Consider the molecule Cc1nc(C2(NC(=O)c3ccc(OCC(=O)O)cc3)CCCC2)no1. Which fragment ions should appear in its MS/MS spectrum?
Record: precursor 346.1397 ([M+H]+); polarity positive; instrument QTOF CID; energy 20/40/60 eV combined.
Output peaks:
strong (>30%): 121.0290 179.0350
medium (5-30%): 93.0343
weak (<5%): 196.0608 346.1404
